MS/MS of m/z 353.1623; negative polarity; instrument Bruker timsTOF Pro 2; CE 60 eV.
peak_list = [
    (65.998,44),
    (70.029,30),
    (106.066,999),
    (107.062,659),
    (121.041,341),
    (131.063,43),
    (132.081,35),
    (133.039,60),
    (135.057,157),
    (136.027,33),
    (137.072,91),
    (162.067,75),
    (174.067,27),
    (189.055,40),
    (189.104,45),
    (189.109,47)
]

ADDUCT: [M-H]-
FORMULA: C19H22N4O3
SMILES: Cc1ccc(N2CCN(C(=O)c3c[nH]nc3C3CCOC3)CC2=O)cc1
